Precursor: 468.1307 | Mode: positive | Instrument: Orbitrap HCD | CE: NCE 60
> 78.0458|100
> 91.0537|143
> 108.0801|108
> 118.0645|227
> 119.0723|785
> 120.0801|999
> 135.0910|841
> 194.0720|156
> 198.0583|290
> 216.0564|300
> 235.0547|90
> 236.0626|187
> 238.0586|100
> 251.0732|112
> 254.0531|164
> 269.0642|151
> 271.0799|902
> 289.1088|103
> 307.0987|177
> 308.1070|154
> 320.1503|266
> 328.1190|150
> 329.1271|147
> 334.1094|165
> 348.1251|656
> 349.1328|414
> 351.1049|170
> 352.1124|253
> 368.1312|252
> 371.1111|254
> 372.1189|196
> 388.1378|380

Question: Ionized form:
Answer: [M+H]+
Question: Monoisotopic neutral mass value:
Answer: 467.1239
Question: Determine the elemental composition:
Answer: C20H20F3N5O3S
Question: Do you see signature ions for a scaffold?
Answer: 91.0537 = benzyl/tropylium
Question: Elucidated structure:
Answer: CN(c1cccc(CNc2nc(Nc3ccc(O)cc3)ncc2C(F)(F)F)c1)S(C)(=O)=O
